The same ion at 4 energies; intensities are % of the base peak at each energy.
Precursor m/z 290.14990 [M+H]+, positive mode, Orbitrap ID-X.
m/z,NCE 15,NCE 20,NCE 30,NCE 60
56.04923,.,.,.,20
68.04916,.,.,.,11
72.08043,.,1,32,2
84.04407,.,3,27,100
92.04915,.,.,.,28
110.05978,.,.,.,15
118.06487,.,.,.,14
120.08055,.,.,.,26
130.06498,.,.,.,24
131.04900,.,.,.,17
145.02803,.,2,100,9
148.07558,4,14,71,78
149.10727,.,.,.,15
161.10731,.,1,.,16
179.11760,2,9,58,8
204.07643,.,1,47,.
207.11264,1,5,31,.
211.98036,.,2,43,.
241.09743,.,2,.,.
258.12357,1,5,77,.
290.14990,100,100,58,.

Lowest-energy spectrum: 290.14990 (C15H20N3O3+) on top. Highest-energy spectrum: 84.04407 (C4H6NO+) on top.
FRAGMENTS: 258.12357 C14H16N3O2+; 207.11264 C11H15N2O2+; 204.07643 C10H10N3O2+; 179.11760 C10H15N2O+; 161.10731 C10H13N2+; 149.10727 C9H13N2+; 148.07558 C9H10NO+; 131.04900 C9H7O+
FORMULA: C15H19N3O3
SMILES: CN(C(=O)C1CCC(=O)N1)C1CCOC1c1cccnc1
